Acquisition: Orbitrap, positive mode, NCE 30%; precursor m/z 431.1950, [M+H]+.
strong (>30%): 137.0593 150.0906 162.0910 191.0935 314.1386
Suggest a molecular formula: C26H26N2O4
Which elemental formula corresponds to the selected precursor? C26H27N2O4+
Count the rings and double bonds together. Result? 15
Give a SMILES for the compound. COc1ccc(OCC(=O)NCC(c2ccc(OC)cc2)c2c[nH]c3ccccc23)cc1
